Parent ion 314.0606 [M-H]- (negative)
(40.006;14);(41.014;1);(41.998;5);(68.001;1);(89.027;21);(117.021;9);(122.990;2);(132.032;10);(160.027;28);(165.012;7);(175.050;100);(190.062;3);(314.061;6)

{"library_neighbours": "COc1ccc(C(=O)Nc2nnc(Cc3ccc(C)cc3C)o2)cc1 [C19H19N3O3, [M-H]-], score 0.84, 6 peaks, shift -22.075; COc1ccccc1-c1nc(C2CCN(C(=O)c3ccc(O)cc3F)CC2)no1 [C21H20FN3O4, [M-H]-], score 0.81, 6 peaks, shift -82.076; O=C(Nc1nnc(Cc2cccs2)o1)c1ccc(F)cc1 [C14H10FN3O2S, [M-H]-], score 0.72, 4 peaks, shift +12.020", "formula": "C15H13N3O3S", "diagnostic_ions": "41.998 = cyanate", "smiles": "COc1ccccc1C(=O)Nc1nnc(Cc2cccs2)o1", "instrument": "Orbitrap ID-X, MSn scans merged into one pseudo-MS2", "collision_energy": "stepped or merged NCE 20/30/40/60"}
